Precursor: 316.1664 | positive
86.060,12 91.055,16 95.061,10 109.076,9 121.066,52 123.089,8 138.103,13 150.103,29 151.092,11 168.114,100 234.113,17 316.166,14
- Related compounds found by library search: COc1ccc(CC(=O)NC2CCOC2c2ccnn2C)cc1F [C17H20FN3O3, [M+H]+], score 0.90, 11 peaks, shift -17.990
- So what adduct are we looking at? [M+H]+
- Candidate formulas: C11H27Cl2N5O (-0.5 ppm), C8H23FN7O3P (+2.3 ppm), C17H21N3O3 (+2.6 ppm), C14H25N3O3S (-8.1 ppm); 33 CHNOPSFCl formulas within 10 ppm
- So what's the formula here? C17H21N3O3
- formula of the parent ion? C17H22N3O3+
- Which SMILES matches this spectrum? COc1cccc(CC(=O)NC2CCOC2c2cnn(C)c2)c1
- Instrument: Bruker timsTOF Pro 2
- CE: stepped 20/40/60 eV
- CCS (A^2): 173.0
